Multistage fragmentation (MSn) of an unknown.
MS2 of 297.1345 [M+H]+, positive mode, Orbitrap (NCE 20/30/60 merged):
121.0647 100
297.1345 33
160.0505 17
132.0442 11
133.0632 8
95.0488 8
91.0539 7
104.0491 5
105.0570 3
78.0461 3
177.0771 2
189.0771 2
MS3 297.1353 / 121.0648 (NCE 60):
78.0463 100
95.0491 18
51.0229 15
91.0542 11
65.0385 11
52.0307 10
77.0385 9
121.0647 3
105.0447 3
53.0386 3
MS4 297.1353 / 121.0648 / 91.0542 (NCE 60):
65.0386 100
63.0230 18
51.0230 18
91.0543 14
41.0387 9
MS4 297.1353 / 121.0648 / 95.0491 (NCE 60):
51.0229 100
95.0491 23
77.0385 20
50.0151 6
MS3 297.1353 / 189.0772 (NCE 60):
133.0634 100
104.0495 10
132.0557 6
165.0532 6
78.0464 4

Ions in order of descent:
C16H17N4O2+, minus C8H8N4O gives C8H9O+, minus CH2O gives C7H7+
C16H17N4O2+, minus C8H8N4O gives C8H9O+, minus C2H2 gives C6H7O+
C16H17N4O2+, minus C7H8O gives C9H9N4O+
Question: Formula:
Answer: C16H16N4O2
Question: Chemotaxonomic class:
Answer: Organoheterocyclic compounds / Benzotriazoles
Question: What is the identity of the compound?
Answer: N-[(4-METHOXYPHENYL)METHYL]-1-METHYL-1H-1,2,3-BENZOTRIAZOLE-5-CARBOXAMIDE
Question: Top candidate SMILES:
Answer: COc1ccc(CNC(=O)c2ccc3c(c2)nnn3C)cc1
